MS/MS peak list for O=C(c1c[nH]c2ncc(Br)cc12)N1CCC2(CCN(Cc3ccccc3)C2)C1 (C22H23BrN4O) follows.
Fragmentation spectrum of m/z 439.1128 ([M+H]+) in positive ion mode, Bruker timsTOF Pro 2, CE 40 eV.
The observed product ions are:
mz 91.055; intensity 999 | mz 153.103; intensity 109 | mz 439.113; intensity 108 | mz 222.951; intensity 89 | mz 125.108; intensity 81 | mz 110.097; intensity 58 | mz 217.171; intensity 40 | mz 347.053; intensity 27 | mz 108.081; intensity 21 | mz 94.065; intensity 21 | mz 96.082; intensity 21
Ion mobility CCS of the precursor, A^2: 196.8
